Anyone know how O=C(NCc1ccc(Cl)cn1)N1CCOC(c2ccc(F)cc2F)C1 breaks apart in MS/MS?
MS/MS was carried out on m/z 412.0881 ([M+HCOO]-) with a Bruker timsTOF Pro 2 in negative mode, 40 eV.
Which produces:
- abundant, 30-100%: 84.046 [C4H6NO-]; 146.041 [C9H5FN-]; 148.056 [C9H7FN-]; 167.002 [C7H4ClN2O-]; 178.068 [C10H9FNO-]; 198.074 [C10H10F2NO-]; 249.080
- less abundant, 5-30%: 66.035 [C4H4N-]; 93.015 [C6H2F-]; 113.021 [C6H3F2-]; 134.043; 135.024; 155.031 [C8H5F2O-]; 160.057 [C10H7FN-]; 168.063 [C9H8F2N-]; 178.031 [C9H5FNO2-]; 206.061; 209.062; 328.063 [C17H12ClFN3O-]
- low abundance, 0-5%: 139.007 [C6H4ClN2-]
Ion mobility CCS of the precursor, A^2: 195.2
